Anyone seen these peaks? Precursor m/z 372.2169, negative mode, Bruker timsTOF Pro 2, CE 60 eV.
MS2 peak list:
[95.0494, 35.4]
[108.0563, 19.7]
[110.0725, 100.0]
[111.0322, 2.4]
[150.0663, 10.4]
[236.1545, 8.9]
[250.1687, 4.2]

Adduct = [M+Cl]-
Precursor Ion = C17H31ClN5O2-
Fragments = 150.0663 C7H8N3O-, 110.0725 C5H8N3-, 108.0563 C5H6N3-, 95.0494 C6H7O-
Formula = C17H31N5O2
Rdbe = 5
Groups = amide; alcohol; tertiary amine; piperazine; pyrazole
Smiles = Cc1cc(NC(=O)CN2CCN(CC(O)C(C)(C)C)CC2)n(C)n1
